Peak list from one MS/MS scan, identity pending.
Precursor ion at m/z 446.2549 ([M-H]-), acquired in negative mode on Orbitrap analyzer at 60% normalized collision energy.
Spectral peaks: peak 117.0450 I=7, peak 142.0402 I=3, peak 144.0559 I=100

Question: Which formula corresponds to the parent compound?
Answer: C26H33N5O2
Question: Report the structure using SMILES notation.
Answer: CCOC(=O)c1nc(NCCCN2CCN(c3cc(C)ccc3C)CC2)c2ccccc2n1
Question: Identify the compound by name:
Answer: ethyl 4-({3-[4-(2,5-dimethylphenyl)piperazin-1-yl]propyl}amino)quinazoline-2-carboxylate
